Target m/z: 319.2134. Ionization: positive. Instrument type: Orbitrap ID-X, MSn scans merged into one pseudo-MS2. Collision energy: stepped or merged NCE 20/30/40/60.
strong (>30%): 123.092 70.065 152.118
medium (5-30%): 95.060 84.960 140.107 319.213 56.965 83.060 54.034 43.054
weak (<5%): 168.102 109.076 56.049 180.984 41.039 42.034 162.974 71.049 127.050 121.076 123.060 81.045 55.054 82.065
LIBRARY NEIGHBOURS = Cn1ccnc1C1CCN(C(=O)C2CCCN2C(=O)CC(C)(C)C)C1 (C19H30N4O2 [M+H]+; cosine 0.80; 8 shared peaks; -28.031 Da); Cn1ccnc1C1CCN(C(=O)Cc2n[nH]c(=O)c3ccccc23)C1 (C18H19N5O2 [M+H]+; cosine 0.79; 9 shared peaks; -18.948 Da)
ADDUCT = [M+H]+
FORMULA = C17H26N4O2
RDBE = 7
NAME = 1-{2-[3-(1-methyl-1H-imidazol-2-yl)pyrrolidine-1-carbonyl]pyrrolidin-1-yl}butan-1-one
SMILES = CCCC(=O)N1CCCC1C(=O)N1CCC(c2nccn2C)C1
